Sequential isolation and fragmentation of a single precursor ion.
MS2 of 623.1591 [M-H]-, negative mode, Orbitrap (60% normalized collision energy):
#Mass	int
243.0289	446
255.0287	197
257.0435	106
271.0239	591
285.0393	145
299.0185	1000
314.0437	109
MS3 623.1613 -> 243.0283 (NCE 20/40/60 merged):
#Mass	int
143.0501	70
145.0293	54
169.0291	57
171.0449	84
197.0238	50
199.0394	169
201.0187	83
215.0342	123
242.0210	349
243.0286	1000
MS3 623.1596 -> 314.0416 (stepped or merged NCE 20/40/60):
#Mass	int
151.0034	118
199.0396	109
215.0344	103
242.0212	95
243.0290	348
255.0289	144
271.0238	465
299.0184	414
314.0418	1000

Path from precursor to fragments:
C28H31O16- -(C12H21O9)-> C16H10O7-
{"formula": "C28H32O16", "class": "Phenylpropanoids and polyketides > Flavonoids > Flavonoid glycosides", "smiles": "COc1cc(-c2oc3cc(O)cc(O)c3c(=O)c2OC2OC(CO)C(O)C(O)C2OC2OC(C)C(O)C(O)C2O)ccc1O", "name": "Isorhamnetin 3-neohesperidoside", "reported_from": "Calendula officinalis, Zea mays"}
